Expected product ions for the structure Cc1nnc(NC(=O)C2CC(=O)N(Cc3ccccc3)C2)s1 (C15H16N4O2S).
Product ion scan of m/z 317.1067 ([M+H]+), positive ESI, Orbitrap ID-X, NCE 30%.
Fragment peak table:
Mass = 91.054, 116.028, 120.081, 170.038, 198.033
Rel. Int. = 1000, 53, 526, 300, 729
annotation = C7H7+, C3H6N3S+, C8H10N+, C6H8N3OS+, C7H8N3O2S+
